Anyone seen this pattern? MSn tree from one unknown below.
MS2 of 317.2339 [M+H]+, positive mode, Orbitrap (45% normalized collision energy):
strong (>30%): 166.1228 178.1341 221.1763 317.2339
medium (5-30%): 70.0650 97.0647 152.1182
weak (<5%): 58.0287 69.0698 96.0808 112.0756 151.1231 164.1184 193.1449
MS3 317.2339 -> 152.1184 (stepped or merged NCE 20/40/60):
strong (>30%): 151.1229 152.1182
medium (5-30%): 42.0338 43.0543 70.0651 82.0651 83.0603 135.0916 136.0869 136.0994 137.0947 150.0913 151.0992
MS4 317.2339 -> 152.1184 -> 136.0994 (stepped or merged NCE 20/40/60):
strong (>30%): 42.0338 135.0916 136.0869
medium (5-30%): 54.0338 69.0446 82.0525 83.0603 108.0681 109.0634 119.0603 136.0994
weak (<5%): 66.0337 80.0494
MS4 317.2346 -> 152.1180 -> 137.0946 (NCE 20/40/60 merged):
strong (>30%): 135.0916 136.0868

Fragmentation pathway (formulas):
C18H29N4O+ -(C10H15NO)-> C8H14N3+ -(H2N)-> C8H12N2+
C18H29N4O+ -(C10H15NO)-> C8H14N3+ -(CH3)-> C7H11N3+
Empirical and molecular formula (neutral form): C18H28N4O. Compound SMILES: Cc1cc(N2CCN(C(=O)C3CC3(C)C)CC2)nc(C(C)C)n1.
